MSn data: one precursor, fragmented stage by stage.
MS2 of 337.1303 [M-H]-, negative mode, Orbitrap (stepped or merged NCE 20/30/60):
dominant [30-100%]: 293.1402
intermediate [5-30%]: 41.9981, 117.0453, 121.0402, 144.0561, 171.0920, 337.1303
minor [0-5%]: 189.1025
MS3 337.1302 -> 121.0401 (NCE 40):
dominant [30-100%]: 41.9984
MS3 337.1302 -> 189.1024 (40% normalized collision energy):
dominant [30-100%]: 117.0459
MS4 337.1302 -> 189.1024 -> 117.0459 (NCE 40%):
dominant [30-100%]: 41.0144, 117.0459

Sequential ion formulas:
C18H17N4O3- -(C12H12N2O2)-> C6H5N2O-
C18H17N4O3- -(C7H4N2O2)-> C11H13N2O- -(C4H8O)-> C7H5N2-
Predicted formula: C18H18N4O3. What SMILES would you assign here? CC(C)C(NC(=O)c1ccc(C(=O)O)cn1)c1nc2ccccc2[nH]1.
